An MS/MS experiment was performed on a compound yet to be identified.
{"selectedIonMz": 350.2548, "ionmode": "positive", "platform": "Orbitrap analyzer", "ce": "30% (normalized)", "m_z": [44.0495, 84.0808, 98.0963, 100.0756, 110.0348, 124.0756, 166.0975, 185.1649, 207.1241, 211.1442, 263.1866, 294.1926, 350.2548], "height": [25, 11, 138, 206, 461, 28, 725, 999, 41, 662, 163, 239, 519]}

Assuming [M+H]+, what neutral mass results? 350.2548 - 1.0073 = 349.2475 Da.
5 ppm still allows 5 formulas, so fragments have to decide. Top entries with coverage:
C18H39NOS2 +0.6 ppm, 22%
C18H31N5O2 -0.7 ppm, 100%
C13H32ClN9 +1.7 ppm, 67%
C17H35NO6 +3.1 ppm, 17%
C15H32FN5O3 -4.0 ppm, 37%
Since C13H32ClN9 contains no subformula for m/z 185.1649, and C18H31N5O2 yields C10H21N2O+, the latter is preferred.
Most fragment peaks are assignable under C18H31N5O2, so it is kept (-0.7 ppm, RDBE 6).
Working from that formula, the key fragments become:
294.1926 C14H24N5O2+, loss of butene (C4H8)
263.1866 C14H23N4O+, loss of morpholine (C4H9NO)
211.1442 C11H19N2O2+, loss of C7H13N3
207.1241 C10H15N4O+, loss of C8H17NO
185.1649 C10H21N2O+, loss of C8H11N3O
166.0975 C8H12N3O+, loss of C10H20N2O
110.0348 C4H4N3O+, loss of C14H28N2O
100.0756 C5H10NO+, loss of C13H22N4O; methylene-morpholinium
98.0963 C6H12N+, loss of C12H20N4O2
The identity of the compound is CC(C)(C)n1cc(NC(=O)N2CCCC(CN3CCOCC3)C2)cn1, formula C18H31N5O2.
